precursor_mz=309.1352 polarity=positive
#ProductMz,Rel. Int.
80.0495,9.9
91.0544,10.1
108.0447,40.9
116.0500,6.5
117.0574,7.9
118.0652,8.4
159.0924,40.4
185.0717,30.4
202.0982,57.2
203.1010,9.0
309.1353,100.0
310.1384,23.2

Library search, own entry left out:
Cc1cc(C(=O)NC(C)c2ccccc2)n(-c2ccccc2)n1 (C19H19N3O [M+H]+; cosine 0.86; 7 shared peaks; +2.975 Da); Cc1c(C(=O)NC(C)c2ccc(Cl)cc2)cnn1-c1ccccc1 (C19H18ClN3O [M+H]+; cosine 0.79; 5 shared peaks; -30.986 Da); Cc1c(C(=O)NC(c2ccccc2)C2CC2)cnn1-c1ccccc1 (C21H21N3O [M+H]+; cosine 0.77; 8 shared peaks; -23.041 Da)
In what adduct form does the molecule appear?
[M+H]+
Proposed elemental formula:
C17H16N4O2
Which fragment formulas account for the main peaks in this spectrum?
202.0982 C11H12N3O+; 185.0717 C11H9N2O+; 159.0924 C10H11N2+; 108.0447 C6H6NO+; 80.0495 C5H6N+
Lost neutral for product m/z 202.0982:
C6H5NO
Tentative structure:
Cc1cc(C(=O)NCc2ccc(O)nc2)nn1-c1ccccc1
Which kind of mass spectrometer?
Bruker timsTOF Pro 2
Which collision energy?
20/40/60 eV combined
CCS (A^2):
174.5
